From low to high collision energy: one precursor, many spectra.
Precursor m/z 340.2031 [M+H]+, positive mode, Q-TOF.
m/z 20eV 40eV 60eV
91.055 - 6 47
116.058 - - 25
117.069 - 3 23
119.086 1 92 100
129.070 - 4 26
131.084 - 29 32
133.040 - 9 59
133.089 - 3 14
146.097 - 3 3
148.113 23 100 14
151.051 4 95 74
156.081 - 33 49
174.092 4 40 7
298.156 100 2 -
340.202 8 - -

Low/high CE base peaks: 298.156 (C17H20N3O2+) / 119.086 (C9H11+).
Major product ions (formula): 298.156 C17H20N3O2+, 174.092 C11H12NO+, 156.081 C11H10N+, 151.051 C7H7N2O2+, 148.113 C10H14N+, 133.089 C9H11N+, 133.040 C7H5N2O+, 131.084 C10H11+
Deduce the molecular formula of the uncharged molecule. C20H25N3O2
Best-matching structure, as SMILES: N(Cc1ccnc(OC(C)C)c1)C(=O)N1CCc2cc(C)ccc2C1
Which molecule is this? 6-methyl-N-{[2-(propan-2-yloxy)pyridin-4-yl]methyl}-1,2,3,4-tetrahydroisoquinoline-2-carboxamide
